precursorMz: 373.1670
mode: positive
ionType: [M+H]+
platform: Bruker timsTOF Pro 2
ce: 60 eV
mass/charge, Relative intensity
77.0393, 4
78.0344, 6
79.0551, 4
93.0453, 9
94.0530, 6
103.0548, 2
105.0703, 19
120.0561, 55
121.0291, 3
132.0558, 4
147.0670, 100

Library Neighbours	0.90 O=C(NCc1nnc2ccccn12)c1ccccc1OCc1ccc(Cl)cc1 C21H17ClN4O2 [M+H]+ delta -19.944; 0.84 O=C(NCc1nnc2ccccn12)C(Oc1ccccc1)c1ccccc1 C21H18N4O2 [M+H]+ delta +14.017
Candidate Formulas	C11H25FN6O5S (+1.6 ppm), C22H20N4O2 (+2.9 ppm), C14H24N6O4S (+4.7 ppm), C17H18F2N8 (-6.8 ppm); 82 CHNOPSFCl formulas within 10 ppm
Formula	C22H20N4O2
Precursor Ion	C22H21N4O2+
Fragments	147.0670 C7H7N4+; 120.0561 C6H6N3+; 105.0703 C8H9+
Groups	amide, benzene ring, pyridine
Smiles	Cc1cccc(COc2ccccc2C(=O)NCc2nnc3ccccn23)c1
